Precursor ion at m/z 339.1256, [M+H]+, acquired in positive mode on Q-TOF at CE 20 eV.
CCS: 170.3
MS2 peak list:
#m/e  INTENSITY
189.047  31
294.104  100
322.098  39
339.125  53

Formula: C18H15FN4O2
Annotate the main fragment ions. 322.098 C18H13FN3O2+; 294.104 C17H13FN3O+; 189.047 C10H6FN2O+
Ring/double-bond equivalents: 13
Q: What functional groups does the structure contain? amide; benzene ring; pyrazole; aryl fluoride
SMILES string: n1cccn1-c1ccc(C(=O)Nc2ccc(CC(N)=O)cc2)cc1F
